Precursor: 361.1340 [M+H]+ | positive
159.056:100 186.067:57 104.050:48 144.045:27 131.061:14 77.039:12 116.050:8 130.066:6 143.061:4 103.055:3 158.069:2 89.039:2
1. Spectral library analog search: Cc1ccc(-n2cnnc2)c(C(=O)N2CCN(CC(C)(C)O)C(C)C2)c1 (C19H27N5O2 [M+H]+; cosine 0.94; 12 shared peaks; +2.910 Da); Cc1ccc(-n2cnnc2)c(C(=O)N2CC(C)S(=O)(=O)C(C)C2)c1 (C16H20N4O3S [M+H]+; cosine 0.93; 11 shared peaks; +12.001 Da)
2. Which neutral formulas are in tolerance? C17H20N4O3S (+3.1 ppm), C11H23Cl2FN6O2 (+6.6 ppm), C12H25ClN2O8 (-8.9 ppm); 97 CHNOPSFCl formulas within 10 ppm
3. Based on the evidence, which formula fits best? C17H20N4O3S
4. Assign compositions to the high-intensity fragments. 186.067 C10H8N3O+; 144.045 C9H6NO+; 116.050 C8H6N+; 104.050 C7H6N+; 77.039 C6H5+
5. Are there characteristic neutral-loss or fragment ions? 77.039 = phenyl
6. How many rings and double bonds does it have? 10
7. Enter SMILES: Cc1ccc(-n2cnnc2)c(C(=O)N2CCC3CCC(C2)S3(=O)=O)c1
8. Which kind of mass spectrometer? Bruker timsTOF Pro 2
9. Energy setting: 60 eV
10. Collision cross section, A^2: 180.5
